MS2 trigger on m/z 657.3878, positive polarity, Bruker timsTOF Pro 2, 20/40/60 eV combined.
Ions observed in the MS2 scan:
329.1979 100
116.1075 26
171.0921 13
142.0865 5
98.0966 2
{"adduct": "[2M+H]+", "formula": "C18H24N4O2", "precursor_ion": "C36H49N8O4+", "smiles": "CC1CN(C(=O)NCc2cccc(-c3cnn(C)c3)c2)CC1CO"}
